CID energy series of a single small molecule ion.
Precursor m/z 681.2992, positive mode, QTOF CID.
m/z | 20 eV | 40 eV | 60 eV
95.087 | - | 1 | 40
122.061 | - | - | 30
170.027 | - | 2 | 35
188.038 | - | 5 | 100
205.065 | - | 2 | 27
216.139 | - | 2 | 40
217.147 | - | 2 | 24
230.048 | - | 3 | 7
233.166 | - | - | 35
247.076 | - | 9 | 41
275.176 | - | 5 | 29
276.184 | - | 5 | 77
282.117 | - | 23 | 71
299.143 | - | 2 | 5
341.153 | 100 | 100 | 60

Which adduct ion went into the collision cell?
[2M+H]+
Which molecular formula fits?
C16H24N2O4S
Any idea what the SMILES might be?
CC(=O)N1CC2(C1)C(C(=O)NC1CC3(CCC3)C1)CCS2(=O)=O
